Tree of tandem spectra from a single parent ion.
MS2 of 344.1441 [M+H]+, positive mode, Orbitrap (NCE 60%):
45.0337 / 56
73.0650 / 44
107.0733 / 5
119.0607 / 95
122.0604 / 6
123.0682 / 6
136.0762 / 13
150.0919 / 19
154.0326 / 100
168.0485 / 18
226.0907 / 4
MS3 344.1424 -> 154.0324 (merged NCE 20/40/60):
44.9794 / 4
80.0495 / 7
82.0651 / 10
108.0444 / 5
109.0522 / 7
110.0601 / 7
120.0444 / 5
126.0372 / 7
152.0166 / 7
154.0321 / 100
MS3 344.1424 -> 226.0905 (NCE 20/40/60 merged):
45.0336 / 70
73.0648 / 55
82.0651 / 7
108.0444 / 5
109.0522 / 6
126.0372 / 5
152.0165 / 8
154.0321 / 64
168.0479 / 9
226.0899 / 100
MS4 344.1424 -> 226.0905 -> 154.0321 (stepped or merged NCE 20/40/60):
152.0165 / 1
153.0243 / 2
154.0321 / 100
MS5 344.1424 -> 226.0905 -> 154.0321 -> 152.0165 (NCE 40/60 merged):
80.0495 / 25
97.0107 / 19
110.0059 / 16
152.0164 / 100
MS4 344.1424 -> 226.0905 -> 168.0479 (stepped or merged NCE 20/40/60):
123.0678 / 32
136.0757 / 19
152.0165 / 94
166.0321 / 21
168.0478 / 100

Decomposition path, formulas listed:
C18H22N3O2S+ -(C11H14N2O)-> C7H8NOS+
C18H22N3O2S+ -(C7H6N2)-> C11H16NO2S+ -(C4H8O)-> C7H8NOS+ -(H2)-> C7H6NOS+
C18H22N3O2S+ -(C7H6N2)-> C11H16NO2S+ -(C3H6O)-> C8H10NOS+
{"formula": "C18H21N3O2S", "smiles": "COCCCOc1ccnc(CSc2nc3ccccc3[nH]2)c1C"}
